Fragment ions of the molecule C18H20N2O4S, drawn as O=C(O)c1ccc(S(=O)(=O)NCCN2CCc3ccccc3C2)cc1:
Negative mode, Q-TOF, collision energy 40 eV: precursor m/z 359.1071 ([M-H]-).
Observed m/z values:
strong (>30%): 141.0016 [C6H5O2S-] 146.0980 [C10H12N-] 156.0127 [C6H6NO2S-] 315.1178 [C17H19N2O2S-]
medium (5-30%): 92.0510 130.0661 [C9H8N-] 139.9936 [C6H4O2S-] 211.0548 [C9H11N2O2S-]
